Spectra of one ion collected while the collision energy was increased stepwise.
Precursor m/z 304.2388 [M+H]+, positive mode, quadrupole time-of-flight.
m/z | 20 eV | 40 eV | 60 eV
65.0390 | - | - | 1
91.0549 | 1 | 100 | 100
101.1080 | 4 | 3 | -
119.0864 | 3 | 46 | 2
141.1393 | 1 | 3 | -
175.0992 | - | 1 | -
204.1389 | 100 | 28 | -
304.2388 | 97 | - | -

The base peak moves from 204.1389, C13H18NO+, at the lowest energy to 91.0549, C7H7+, at the highest.
Main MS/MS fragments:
204.1389 C13H18NO+, 119.0864 C9H11+, 91.0549 C7H7+
Give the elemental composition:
C18H29N3O
Translate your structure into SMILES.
CCC(C(=O)NCC(C)N1CCN(C)CC1)c1ccccc1
